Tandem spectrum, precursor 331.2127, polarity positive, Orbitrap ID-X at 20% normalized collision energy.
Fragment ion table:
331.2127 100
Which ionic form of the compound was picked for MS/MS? [M+H]+
Monoisotopic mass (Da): 330.2056
Formulas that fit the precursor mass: C18H26N4O2 (-0.5 ppm), C18H34OS2 (+1.0 ppm), C13H29F3N4S (-3.3 ppm); 12 CHNOPSFCl formulas within 5 ppm
Provide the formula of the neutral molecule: C18H26N4O2
